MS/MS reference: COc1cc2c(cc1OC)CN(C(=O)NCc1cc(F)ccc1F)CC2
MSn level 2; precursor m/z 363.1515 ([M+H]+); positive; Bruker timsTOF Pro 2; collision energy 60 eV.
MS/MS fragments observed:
strong (>30%): 105.0700 107.0494 121.0652 127.0358 134.0732 135.0446 150.0682 165.0918
CCS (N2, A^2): 188.9
